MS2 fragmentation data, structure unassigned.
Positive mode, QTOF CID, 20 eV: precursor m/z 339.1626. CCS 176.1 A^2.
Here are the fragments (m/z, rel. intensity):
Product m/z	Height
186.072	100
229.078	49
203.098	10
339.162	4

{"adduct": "[M+H]+", "formula": "C19H19FN4O", "smiles": "O=C(NCCn1cccc1)NC(c1ccc(F)cc1)c1ccccn1", "name": "1-[(4-fluorophenyl)(pyridin-2-yl)methyl]-3-[2-(1H-pyrrol-1-yl)ethyl]urea"}
